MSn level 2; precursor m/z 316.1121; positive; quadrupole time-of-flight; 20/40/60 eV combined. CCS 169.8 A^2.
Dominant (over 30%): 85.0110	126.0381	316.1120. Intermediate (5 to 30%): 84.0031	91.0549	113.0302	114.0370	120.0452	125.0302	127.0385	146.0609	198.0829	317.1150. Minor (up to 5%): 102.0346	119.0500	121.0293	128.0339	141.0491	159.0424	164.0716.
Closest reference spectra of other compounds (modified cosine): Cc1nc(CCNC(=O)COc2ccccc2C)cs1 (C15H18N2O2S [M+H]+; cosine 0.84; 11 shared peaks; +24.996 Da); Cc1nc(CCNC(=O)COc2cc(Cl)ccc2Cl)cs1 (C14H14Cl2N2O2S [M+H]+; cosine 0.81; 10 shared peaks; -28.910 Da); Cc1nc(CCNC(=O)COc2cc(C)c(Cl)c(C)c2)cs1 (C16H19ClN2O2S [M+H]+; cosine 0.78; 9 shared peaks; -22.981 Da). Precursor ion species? [M+H]+. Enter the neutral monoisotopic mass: 315.1041. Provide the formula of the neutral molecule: C16H17N3O2S. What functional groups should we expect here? amide, nitrile, benzene ring, thiazole. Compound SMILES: Cc1nc(CCNC(=O)C(C)Oc2ccccc2C#N)cs1.
